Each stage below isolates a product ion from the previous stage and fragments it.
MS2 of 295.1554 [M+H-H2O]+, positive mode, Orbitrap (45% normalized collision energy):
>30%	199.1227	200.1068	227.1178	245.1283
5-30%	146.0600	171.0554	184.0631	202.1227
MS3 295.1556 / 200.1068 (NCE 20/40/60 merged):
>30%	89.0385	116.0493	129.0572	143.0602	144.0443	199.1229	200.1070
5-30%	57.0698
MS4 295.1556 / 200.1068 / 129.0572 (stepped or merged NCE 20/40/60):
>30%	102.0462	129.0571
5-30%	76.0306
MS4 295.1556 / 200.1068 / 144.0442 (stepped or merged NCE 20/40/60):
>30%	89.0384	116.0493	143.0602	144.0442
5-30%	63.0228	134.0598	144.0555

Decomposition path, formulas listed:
C17H19N4O+, minus C4H5N3 gives C13H14NO+, minus C4H7O gives C9H7N+
C17H19N4O+, minus C4H5N3 gives C13H14NO+, minus C4H8 gives C9H6NO+
1. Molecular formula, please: C17H20N4O2
2. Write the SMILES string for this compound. CC(C)Cn1ccc2c(OCC(=O)Nc3ccn[nH]3)cccc21
